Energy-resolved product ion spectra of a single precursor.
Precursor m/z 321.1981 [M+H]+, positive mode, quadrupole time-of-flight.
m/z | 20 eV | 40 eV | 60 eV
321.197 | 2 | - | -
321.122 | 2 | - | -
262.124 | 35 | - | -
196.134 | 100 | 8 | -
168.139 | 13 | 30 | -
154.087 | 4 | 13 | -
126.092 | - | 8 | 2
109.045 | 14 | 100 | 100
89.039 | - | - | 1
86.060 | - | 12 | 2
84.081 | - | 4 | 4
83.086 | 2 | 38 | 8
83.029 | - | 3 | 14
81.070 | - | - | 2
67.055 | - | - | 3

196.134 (C11H18NO2+) is most intense at low collision energy but is overtaken by 109.045 (C7H6F+) at high collision energy.
FRAGMENTS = 262.124 C15H17FNO2+; 196.134 C11H18NO2+; 168.139 C10H18NO+; 154.087 C8H12NO2+; 109.045 C7H6F+; 86.060 C4H8NO+; 83.086 C6H11+
FORMULA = C18H25FN2O2
SMILES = CC(C)NC(=O)CC1(C(=O)NCc2ccc(F)cc2)CCCC1
